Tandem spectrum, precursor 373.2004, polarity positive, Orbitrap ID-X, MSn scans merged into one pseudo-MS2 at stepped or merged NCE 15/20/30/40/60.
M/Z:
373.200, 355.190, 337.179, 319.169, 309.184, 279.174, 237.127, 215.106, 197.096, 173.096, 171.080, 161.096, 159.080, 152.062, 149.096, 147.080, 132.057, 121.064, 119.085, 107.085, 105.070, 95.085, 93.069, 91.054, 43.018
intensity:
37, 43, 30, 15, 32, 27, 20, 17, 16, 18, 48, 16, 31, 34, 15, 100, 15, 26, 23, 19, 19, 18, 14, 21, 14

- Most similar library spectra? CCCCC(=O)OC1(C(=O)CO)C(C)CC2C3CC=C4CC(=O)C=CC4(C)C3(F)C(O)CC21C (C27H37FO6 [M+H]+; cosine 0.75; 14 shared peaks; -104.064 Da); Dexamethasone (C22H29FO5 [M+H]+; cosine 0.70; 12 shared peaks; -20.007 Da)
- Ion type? [M+H]+
- Possible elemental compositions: C16H29N4O4P (+1.3 ppm), C22H28O5 (-1.5 ppm), C17H28F4O4 (+2.0 ppm), C12H30Cl2N8O (+3.1 ppm), C13H27F3N6OS (+3.2 ppm); 31 CHNOPSFCl formulas within 5 ppm
- What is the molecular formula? C22H28O5
- What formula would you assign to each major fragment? 355.190 C22H27O4+; 309.184 C21H25O2+; 171.080 C12H11O+; 152.062 C12H8+; 147.080 C10H11O+
- Neutral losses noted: H2O (water) to 355.190
- Superclass/class: Steroids and steroid derivatives / Hydroxysteroids
- Which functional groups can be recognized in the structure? ketone; alcohol; steroid-type tetracycle
- What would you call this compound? meprednisone
- Identify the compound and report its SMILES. CC1CC2C3CCC4=CC(=O)C=CC4(C)C3C(=O)CC2(C)C1(O)C(=O)CO
